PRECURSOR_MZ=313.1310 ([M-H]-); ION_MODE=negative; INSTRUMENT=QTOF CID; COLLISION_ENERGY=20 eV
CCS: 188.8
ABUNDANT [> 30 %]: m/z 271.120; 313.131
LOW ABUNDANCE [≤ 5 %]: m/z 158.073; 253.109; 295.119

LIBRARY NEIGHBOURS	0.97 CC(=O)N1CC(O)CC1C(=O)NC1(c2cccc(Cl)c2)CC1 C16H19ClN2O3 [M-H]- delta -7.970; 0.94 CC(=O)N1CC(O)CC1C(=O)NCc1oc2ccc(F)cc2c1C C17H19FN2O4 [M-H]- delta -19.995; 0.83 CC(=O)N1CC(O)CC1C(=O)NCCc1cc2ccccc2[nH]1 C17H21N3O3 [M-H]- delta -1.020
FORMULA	C16H18N4O3
PRECURSOR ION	C16H17N4O3-
FRAGMENTS	271.120 C14H15N4O2-
GROUPS	amide, alcohol, benzene ring, pyrrolidine, pyrazole
SMILES	CC(=O)N1CC(O)CC1C(=O)Nc1cnn(-c2ccccc2)c1
